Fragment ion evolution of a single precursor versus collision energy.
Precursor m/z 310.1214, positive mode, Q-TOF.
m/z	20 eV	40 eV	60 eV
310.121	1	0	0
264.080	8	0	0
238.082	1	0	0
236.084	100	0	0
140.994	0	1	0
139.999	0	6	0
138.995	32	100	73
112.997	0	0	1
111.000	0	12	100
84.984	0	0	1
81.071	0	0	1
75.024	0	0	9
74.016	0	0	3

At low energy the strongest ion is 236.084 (C13H15ClNO+), but at high energy 111.000 (C6H4Cl+) outgrows it.
ADDUCT	[M+H]+
FORMULA	C16H20ClNO3
SMILES	CCOC(=O)C1(NC(=O)c2ccccc2Cl)CCCCC1
